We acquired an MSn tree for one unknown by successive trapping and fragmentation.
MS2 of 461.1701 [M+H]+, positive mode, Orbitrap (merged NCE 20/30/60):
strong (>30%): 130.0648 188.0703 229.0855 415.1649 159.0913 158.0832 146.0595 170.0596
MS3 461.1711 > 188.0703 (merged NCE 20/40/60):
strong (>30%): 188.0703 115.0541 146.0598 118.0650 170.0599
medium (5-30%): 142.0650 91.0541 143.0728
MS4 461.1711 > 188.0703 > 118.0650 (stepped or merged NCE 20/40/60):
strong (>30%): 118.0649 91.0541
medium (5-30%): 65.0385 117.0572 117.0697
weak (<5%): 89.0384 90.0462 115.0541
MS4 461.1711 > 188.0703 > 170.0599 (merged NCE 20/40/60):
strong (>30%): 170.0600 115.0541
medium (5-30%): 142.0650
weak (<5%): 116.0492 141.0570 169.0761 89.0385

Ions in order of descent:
C26H25N2O6+ -(C15H15NO4)-> C11H10NO2+ -(C3H2O2)-> C8H8N+
C26H25N2O6+ -(C15H15NO4)-> C11H10NO2+ -(H2O)-> C11H8NO+
{"formula": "C26H24N2O6", "class": "Carboxylic acids and derivatives", "smiles": "c12ccc(OC(C)C(=O)NC(Cc3c[nH]c4ccccc34)C(=O)O)cc1oc(=O)c1c2CCC1", "name": "EiM07-17155"}
